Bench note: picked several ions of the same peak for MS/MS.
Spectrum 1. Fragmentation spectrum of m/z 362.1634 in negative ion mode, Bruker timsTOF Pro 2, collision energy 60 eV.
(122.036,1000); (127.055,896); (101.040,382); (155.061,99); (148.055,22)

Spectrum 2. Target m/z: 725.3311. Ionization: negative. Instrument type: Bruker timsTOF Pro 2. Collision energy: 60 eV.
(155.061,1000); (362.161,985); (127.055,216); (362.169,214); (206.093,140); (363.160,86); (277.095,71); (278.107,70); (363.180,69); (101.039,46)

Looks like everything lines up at 363.1707 from 362.1634 as [M-H]-; 363.1692 from 725.3311 as [2M-H]- neutral.
Give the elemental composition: C20H21N5O2. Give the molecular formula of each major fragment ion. from the [2M-H]- precursor, 362.161 C20H20N5O2-, 278.107 C15H12N5O-, 206.093 C10H12N3O2-, 155.061 C10H7N2-. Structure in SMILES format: Cc1c(NC(=O)c2cnnc(-c3ccccc3)c2)cnn1C1CCOCC1. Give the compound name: N-[5-methyl-1-(oxan-4-yl)-1H-pyrazol-4-yl]-6-phenylpyridazine-4-carboxamide.
